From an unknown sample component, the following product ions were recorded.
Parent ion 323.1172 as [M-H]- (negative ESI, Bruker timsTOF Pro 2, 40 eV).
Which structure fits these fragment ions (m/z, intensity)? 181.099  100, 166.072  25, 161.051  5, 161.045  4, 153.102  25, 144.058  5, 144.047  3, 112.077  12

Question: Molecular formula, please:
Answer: C16H21ClN2O3
Question: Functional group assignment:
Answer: amide; methoxy; benzene ring; aryl chloride
Question: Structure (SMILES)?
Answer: COc1cc(Cl)ccc1C(=O)NC(C)C(=O)NC1CCCC1
Question: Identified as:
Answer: 2-[(4-chloro-2-methoxyphenyl)formamido]-N-cyclopentylpropanamide
